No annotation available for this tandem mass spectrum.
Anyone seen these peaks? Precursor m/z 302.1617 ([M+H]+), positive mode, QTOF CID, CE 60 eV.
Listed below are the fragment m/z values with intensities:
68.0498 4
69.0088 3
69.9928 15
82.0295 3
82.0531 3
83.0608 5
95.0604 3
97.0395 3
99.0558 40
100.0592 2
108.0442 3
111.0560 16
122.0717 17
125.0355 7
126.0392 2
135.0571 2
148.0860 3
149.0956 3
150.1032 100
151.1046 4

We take [M+H]+, so the intact neutral weighs 302.1617 - 1.0073 = 301.1544 Da.
There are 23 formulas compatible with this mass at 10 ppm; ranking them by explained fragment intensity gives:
C15H19N5O2 +1.8 ppm, 99%
C12H20FN5O3 -2.0 ppm, 99%
C12H23N5O2S -9.4 ppm, 99%
Tied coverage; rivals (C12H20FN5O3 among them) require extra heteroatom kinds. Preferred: C15H19N5O2, +1.8 ppm, RDBE 9.
Candidate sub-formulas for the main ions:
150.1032 C8H12N3+, loss of C7H8N2O2
125.0355 C5H5N2O2+, loss of C10H15N3
122.0717 C6H8N3+, loss of C9H12N2O2
111.0560 C5H7N2O+, loss of C10H13N3O
99.0558 C4H7N2O+, loss of C11H13N3O
83.0608 C4H7N2+, loss of C11H13N3O2
Substructure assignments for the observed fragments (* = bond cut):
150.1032 *n1nc(C2CC2)nc1C1CC1
125.0355 *C(=O)Nc1cc(C)on1
99.0558 *Nc1cc(C)on1
This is 3-(3,5-dicyclopropyl-1H-1,2,4-triazol-1-yl)-N-(5-methyl-1,2-oxazol-3-yl)propanamide (C15H19N5O2): n1(CCC(=O)Nc2cc(C)on2)nc(C2CC2)nc1C1CC1
